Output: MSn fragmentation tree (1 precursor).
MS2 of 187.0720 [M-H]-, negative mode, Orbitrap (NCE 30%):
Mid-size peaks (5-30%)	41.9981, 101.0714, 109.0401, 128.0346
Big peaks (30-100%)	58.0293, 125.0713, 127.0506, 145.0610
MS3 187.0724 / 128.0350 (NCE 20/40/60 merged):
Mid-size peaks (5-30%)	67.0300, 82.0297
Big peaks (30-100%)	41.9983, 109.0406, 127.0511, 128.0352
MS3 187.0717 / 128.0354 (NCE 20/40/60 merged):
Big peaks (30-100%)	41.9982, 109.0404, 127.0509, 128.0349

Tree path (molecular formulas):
C7H11N2O4-, minus C2H5NO gives C5H6NO3-
C7H11N2O4-, minus C2H5NO gives C5H6NO3-
Which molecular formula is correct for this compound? C7H12N2O4. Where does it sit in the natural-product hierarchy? Amino acids and Peptides > Small peptides > Dipeptides. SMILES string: CC(=O)NC(CCC(N)=O)C(=O)O. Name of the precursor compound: N-Acetyl-L-glutamine.
